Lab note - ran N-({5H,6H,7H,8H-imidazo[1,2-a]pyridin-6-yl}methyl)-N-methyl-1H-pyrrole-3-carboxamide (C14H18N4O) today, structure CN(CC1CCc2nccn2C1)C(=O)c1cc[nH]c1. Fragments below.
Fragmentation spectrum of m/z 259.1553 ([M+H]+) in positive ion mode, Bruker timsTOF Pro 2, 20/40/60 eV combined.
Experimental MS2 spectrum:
66.033 0.03 C4H4N+
81.045 0.04 C4H5N2+
83.060 0.02 C4H7N2+
94.029 0.79 C5H4NO+
95.061 0.05 C5H7N2+
119.060 0.05 C7H7N2+
120.068 0.03 C7H8N2+
121.076 0.05 C7H9N2+
133.077 0.03 C8H9N2+
135.092 0.33 C8H11N2+
166.134 0.16 C9H16N3+
241.146 0.04 C14H17N4+
259.156 1.00 C14H19N4O+
CCS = 158.8
